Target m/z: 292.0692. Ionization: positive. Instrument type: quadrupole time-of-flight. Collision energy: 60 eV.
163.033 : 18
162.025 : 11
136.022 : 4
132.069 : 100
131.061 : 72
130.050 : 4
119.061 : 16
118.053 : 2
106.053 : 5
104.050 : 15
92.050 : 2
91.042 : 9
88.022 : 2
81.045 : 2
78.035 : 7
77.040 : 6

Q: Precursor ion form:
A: [M+H]+
Q: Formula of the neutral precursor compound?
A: C12H13N5S2
Q: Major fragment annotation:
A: 163.033 C8H7N2S+; 162.025 C8H6N2S+; 132.069 C8H8N2+; 131.061 C8H7N2+; 119.061 C7H7N2+
Q: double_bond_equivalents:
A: 9
Q: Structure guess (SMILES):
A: CN(C)c1nnc(SCc2cccc3nccn23)s1
